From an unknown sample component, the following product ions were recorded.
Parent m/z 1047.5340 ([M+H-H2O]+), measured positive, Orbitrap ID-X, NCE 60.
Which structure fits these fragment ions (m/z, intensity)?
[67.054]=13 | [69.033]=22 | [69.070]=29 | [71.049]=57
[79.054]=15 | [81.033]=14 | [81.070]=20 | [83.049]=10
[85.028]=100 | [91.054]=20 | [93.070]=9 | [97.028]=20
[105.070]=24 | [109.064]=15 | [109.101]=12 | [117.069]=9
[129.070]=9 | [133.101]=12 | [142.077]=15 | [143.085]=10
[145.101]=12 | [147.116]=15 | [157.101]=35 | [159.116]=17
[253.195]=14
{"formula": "C51H84O23", "name": "Protogracillin", "smiles": "CC(CCC1(O)OC2CC3C4CC=C5CC(OC6OC(CO)C(O)C(OC7OC(CO)C(O)C(O)C7O)C6OC6OC(C)C(O)C(O)C6O)CCC5(C)C4CCC3(C)C2C1C)COC1OC(CO)C(O)C(O)C1O"}
